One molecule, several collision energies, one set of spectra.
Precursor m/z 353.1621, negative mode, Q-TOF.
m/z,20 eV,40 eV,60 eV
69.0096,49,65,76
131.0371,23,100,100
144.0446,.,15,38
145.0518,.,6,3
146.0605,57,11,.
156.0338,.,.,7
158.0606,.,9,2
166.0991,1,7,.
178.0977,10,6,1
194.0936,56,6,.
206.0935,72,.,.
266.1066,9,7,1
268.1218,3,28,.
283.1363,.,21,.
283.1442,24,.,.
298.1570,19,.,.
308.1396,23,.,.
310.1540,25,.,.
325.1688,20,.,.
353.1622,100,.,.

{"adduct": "[M-H]-", "fragments": "325.1688 C18H21N4O2-; 308.1396 C18H18N3O2-; 283.1442 C17H19N2O2-; 268.1218 C16H16N2O2-; 206.0935 C10H12N3O2-; 194.0936 C9H12N3O2-; 178.0977 C9H12N3O-; 146.0605 C9H8NO-", "formula": "C19H22N4O3", "smiles": "COc1ccc2[nH]cc(CC(=O)N3CCCCCC3c3ncon3)c2c1"}
